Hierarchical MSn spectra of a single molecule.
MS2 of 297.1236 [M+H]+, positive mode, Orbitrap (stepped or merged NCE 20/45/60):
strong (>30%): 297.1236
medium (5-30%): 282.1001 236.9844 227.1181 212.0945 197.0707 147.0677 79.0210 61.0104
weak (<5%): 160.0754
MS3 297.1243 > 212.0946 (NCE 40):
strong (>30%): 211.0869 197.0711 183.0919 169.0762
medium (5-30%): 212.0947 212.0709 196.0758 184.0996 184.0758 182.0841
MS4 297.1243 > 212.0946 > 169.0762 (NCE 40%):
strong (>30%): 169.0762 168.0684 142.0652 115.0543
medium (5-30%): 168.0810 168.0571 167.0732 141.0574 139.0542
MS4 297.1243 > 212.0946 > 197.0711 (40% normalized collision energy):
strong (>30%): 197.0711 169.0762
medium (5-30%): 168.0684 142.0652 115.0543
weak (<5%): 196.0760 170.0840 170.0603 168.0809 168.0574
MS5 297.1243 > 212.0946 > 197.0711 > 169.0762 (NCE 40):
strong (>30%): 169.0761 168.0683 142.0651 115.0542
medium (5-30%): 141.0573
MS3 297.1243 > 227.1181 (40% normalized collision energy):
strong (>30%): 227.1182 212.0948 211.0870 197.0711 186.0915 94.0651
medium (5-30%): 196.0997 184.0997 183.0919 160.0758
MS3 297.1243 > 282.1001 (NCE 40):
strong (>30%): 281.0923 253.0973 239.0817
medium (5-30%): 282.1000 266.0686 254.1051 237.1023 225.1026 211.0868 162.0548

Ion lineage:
C17H17N2O3+ -(CH3)-> C16H14N2O3+
Q: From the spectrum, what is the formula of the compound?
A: C17H16N2O3
Q: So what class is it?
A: Organoheterocyclic compounds > Azoles > Pyrazoles
Q: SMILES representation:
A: COc1ccc(-c2c(-c3ccc(O)cc3O)n[nH]c2C)cc1
